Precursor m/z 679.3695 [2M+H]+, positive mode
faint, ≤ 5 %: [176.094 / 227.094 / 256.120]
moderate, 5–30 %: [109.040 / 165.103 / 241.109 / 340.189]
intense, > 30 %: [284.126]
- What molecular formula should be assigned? C17H21N7O
- SMILES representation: CC(C)(C)n1nc(C(=O)Nc2cccc(-c3nnnn3C)c2)cc1C
- Which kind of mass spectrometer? Bruker timsTOF Pro 2
- Collision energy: 40 eV
- CCS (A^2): 269.0
